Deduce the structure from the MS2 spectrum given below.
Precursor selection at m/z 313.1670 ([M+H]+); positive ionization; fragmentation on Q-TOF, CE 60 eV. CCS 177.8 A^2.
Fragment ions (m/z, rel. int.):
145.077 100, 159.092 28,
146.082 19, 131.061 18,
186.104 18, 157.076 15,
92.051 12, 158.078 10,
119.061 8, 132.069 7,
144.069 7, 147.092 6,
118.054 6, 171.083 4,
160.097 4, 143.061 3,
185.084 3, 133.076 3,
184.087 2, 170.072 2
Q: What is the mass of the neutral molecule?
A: 312.1586
Q: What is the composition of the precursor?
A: C17H21N4O2+
Q: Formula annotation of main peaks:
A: 159.092 C10H11N2+, 157.076 C10H9N2+, 145.077 C9H9N2+, 131.061 C8H7N2+, 119.061 C7H7N2+
Q: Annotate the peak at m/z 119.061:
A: C7H7N2+
Q: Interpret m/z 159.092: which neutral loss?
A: C7H10N2O2
Q: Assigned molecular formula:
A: C17H20N4O2
Q: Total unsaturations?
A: 10
Q: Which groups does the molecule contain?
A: benzene ring, imidazole
Q: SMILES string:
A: O1CCC(c2nc(Cn3c(CC)nc4ccccc43)no2)CC1
